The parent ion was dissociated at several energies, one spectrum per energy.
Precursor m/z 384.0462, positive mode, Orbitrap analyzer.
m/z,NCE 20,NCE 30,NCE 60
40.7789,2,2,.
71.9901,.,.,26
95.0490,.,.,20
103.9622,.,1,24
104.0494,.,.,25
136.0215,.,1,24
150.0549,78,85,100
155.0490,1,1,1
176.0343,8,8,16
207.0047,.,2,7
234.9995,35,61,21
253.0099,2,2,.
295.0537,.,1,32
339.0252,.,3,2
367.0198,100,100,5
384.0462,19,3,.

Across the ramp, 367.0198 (C18H11N2O3S2+) is the base peak at the low end and 150.0549 (C8H8NO2+) at the high end.
Adduct: [M+H]+
Formula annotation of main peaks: 367.0198 C18H11N2O3S2+, 234.9995 C10H7N2OS2+, 176.0343 C9H6NO3+, 150.0549 C8H8NO2+, 104.0494 C7H6N+, 95.0490 C6H7O+
Which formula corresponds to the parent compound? C18H13N3O3S2
Any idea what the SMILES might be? O=C1NC(c2ccc3c(c2)OCO3)Nc2c1sc(=S)n2-c1ccccc1
